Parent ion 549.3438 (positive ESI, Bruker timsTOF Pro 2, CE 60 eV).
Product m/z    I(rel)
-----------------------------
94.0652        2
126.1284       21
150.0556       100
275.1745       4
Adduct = [2M+H]+
Neutral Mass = 274.1681
Formula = C16H22N2O2
Fragments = 275.1745 C16H23N2O2+; 150.0556 C8H8NO2+; 126.1284 C8H16N+
Smiles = Cc1cc(C)c(C(=O)N2CC3CCCCC3C2)c(=O)[nH]1
